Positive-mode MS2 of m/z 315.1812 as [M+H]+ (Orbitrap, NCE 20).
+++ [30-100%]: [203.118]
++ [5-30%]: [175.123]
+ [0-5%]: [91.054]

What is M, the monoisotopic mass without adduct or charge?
314.1743
Formula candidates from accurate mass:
C17H30OS2 (+0.4 ppm), C14H26ClF3N2 (+0.8 ppm), C17H22N4O2 (-1.1 ppm), C9H24ClFN8O (-2.0 ppm), C11H28Cl2N6 (-4.2 ppm); 16 CHNOPSFCl formulas within 5 ppm
Chemical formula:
C17H22N4O2
What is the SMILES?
c1cccc(CN2CCN(Cc3nc(C(C)C)no3)CC2=O)c1
